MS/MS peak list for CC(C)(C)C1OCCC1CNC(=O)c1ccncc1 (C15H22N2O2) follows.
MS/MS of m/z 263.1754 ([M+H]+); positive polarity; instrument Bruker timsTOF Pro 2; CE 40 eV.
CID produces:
(78.0338 5)
(79.0420 46)
(80.0498 60)
(96.0452 17)
(106.0293 10)
(107.0373 25)
(108.0447 7)
(109.0770 7)
(121.1024 8)
(123.0559 46)
(135.0560 100)
(137.0719 50)
(139.1126 32)
(149.1079 7)
(159.0913 5)
(263.1755 14)
CCS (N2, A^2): 172.9
